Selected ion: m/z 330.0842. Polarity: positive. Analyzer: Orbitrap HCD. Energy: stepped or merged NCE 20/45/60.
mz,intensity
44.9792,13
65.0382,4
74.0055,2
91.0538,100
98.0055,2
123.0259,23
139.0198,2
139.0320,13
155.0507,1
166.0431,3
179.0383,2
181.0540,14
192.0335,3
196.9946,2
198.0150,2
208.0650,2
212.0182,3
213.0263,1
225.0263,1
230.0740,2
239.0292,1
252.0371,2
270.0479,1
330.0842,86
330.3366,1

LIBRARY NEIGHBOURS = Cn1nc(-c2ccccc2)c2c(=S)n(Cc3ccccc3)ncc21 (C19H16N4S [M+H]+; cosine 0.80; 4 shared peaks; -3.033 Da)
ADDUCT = [M+H]+
NEUTRAL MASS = 329.0769
CANDIDATE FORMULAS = C15H15N5S2 (+0.1 ppm), C7H16F4N3O5P (+1.7 ppm), C19H14ClF2N (-4.1 ppm), C14H19NO4S2 (+4.2 ppm); 35 CHNOPSFCl formulas within 5 ppm
FORMULA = C15H15N5S2
PRECURSOR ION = C15H16N5S2+
FRAGMENTS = 139.0320 C6H7N2S+, 123.0259 C7H7S+, 91.0538 C7H7+, 44.9792 CHS+
DIAGNOSTIC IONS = 91.0538 = benzyl/tropylium
RDBE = 11
SMILES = c1ccc(CSc2ncn(-c3cc(C)nc(SC)n3)n2)cc1
